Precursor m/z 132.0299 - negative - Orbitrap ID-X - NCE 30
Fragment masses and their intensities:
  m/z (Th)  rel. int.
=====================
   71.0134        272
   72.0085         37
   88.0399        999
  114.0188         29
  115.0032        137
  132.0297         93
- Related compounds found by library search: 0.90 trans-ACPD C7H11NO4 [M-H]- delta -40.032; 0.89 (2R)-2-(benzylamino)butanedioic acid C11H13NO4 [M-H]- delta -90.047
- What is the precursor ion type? [M-H]-
- Uncharged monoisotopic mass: 133.0375
- Neutral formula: C4H7NO4
- Assigned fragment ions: 115.0032 C4H3O4-; 88.0399 C3H6NO2-; 72.0085 C2H2NO2-; 71.0134 C3H3O2-
- Losses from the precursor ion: H3N (ammonia) to 115.0032; CO2 (carbon dioxide) to 88.0399; C2H4O2 (acetic acid) to 72.0085
- Biosynthetic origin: Amino acids and Peptides / Small peptides
- Any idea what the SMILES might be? NC(CC(=O)O)C(=O)O
- Name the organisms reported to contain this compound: Caenorhabditis elegans, Homo sapiens, Escherichia coli and others
